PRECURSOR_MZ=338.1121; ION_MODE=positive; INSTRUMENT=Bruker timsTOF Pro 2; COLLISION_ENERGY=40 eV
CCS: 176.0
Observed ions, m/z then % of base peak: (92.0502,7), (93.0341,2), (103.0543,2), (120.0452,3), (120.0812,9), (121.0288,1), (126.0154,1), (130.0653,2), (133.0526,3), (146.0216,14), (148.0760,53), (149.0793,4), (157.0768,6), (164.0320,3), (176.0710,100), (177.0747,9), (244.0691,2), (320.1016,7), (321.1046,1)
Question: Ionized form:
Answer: [M+H]+
Question: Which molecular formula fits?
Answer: C16H14F3N3O2
Question: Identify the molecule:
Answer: 3-propanamido-N-[6-(trifluoromethyl)pyridin-2-yl]benzamide
Question: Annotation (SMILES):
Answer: FC(F)(F)c1cccc(NC(=O)c2cccc(NC(=O)CC)c2)n1
